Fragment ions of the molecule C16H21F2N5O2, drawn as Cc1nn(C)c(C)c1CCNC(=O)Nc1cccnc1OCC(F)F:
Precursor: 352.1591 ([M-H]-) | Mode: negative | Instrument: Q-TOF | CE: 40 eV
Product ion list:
strong (>30%): 133.040 [C7H5N2O-] 105.046 [C6H5N2-] 78.035
medium (5-30%): 153.048 108.033
weak (<5%): 173.054 [C7H7F2N2O-] 132.033
